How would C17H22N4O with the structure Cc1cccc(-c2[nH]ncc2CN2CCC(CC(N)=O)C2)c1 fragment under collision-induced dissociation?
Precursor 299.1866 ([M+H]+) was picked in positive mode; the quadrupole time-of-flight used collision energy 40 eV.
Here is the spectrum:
68.050|6(C4H6N+)  103.055|3  112.076|52(C6H10NO+)  115.055|2  117.070|9  127.055|5  128.062|3  129.103|32(C6H13N2O+)  130.066|14  143.073|3  144.081|41  154.066|18(C11H8N+)  156.069|12(C10H8N2+)  170.085|3(C11H10N2+)  171.093|100(C11H11N2+).
